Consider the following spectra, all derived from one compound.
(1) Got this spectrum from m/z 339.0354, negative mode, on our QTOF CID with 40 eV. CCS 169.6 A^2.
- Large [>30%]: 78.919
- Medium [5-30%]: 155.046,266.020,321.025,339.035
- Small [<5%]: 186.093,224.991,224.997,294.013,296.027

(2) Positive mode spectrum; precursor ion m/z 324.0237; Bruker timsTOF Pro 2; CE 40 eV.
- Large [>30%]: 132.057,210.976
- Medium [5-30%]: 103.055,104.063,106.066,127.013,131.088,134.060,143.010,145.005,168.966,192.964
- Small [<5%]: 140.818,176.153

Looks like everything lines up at 340.0427 from 339.0354 as [M-H]-, 340.0430 from 324.0237 as [M+H-NH3]+ neutral.
- Which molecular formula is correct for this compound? C14H17BrN2O3
- Write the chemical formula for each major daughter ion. from the [M+H-NH3]+ precursor, 210.976 C9H8BrO+; 192.964 C9H6Br+; 132.057 C9H8O+; 104.063 C8H8+; 103.055 C8H7+
- SMILES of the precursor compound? CCc1ccc(Br)cc1C(=O)NC1(C(N)=O)CCOC1
